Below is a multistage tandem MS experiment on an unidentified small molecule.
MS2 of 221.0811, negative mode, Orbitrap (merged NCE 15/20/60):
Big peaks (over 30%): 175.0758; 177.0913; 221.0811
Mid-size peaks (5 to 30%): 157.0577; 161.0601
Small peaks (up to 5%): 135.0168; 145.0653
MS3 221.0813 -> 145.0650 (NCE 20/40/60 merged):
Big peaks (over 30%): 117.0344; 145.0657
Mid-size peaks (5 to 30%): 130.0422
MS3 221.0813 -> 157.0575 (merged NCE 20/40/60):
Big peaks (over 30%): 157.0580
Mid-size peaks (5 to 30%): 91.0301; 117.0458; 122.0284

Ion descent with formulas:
C12H13O4- -(C2H4O3)-> C10H9O-
1. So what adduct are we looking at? [M-H]-
2. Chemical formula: C12H14O4
3. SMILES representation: O=C(O)C1(c2ccc(O)cc2)CCOCC1
